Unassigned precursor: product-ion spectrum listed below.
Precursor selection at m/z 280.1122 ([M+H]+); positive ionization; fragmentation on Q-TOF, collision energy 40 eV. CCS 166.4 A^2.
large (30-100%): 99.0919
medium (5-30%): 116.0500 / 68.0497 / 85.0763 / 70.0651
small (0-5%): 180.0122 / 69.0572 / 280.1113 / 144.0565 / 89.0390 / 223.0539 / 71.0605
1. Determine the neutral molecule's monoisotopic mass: 279.1041
2. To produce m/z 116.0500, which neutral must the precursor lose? C5H12N2O2S
3. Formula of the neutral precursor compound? C13H17N3O2S
4. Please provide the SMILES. C1CCNCCN1S(=O)(=O)c1ccc(C#N)cc1C
